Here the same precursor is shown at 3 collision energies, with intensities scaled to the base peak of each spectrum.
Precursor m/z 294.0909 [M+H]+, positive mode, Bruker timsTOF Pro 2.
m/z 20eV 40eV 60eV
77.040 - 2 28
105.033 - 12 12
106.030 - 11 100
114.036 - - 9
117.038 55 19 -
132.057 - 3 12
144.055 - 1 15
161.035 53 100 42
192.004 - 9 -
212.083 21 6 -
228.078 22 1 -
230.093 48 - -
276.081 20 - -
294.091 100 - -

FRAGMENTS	276.081 C13H14N3O2S+, 230.093 C12H12N3O2+, 228.078 C12H10N3O2+, 212.083 C12H10N3O+, 161.035 C8H5N2O2+, 144.055 C8H6N3+, 117.038 C5H9OS+
FORMULA	C13H15N3O3S
SMILES	CS(=O)C1(CNC(=O)c2cc(-c3ccco3)[nH]n2)CC1
NAME	5-(furan-2-yl)-N-[(1-methanesulfinylcyclopropyl)methyl]-1H-pyrazole-3-carboxamide
